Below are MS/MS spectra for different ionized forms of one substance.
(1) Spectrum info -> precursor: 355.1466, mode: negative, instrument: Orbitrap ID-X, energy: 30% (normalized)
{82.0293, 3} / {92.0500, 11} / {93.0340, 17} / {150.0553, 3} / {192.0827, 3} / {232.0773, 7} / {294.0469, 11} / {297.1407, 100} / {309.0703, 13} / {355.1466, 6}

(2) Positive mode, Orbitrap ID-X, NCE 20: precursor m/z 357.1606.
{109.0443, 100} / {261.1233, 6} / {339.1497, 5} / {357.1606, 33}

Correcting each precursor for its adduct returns 356.1539 from 355.1466 as [M-H]-, 356.1533 from 357.1606 as [M+H]+.
FORMULA: C20H21FN2O3
FRAGMENTS: from the [M+H]+ precursor, 339.1497 C20H20FN2O2+; 261.1233 C14H17N2O3+; 109.0443 C7H6F+
SMILES: O=C(COc1ccccc1)NCC1CC(=O)N(Cc2ccc(F)cc2)C1
